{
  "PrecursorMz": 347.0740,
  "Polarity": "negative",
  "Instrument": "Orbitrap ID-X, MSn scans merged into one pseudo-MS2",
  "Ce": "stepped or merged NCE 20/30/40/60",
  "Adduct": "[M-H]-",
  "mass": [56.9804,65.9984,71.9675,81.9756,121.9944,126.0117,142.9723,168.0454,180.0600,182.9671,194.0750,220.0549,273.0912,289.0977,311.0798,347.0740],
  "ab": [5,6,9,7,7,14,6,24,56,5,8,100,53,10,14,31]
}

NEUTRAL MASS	348.0812
CANDIDATE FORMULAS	C16H17ClN4OS (+0.3 ppm), C11H20ClF2N2O4P (-1.3 ppm), C13H23ClF2O2S2 (+4.8 ppm); 58 CHNOPSFCl formulas within 5 ppm
FORMULA	C16H17ClN4OS
PRECURSOR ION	C16H16ClN4OS-
SMILES	O=C(CSc1ccc(N2CCCC2)nn1)Nc1ccc(Cl)cc1
NAME	N~1~-(4-CHLOROPHENYL)-2-{[6-(1-PYRROLIDINYL)-3-PYRIDAZINYL]SULFANYL}ACETAMIDE
